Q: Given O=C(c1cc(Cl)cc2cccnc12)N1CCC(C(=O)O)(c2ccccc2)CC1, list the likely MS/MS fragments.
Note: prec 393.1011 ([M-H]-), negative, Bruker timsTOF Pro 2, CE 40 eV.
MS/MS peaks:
Abundant [30-100%]:
313.136 [C21H17N2O-]
Less abundant [5-30%]:
128.050 [C9H6N-] / 129.055 / 130.067 [C9H8N-] / 143.061 [C9H7N2-] / 157.055 / 162.011 [C9H5ClN-]
Low abundance [0-5%]:
142.066 [C10H8N-] / 275.034
Ion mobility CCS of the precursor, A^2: 287.2
